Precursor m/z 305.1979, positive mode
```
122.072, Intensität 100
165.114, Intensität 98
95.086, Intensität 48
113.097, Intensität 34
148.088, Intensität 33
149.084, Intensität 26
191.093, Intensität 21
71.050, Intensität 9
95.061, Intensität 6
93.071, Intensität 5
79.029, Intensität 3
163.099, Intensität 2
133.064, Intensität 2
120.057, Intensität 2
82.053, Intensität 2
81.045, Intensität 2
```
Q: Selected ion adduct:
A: [M+H]+
Q: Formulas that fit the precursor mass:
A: C9H24N10S (0.0 ppm), C16H24N4O2 (+2.3 ppm), C15H29ClN2O2 (-3.7 ppm), C11H25ClN8 (+5.1 ppm); 12 CHNOPSFCl formulas within 10 ppm
Q: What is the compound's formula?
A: C16H24N4O2
Q: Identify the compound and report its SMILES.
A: CCC1OCCCC1C(=O)N1CCN(c2cnccn2)CC1
Q: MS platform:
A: Bruker timsTOF Pro 2
Q: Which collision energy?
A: 40 eV
Q: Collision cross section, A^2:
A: 173.3
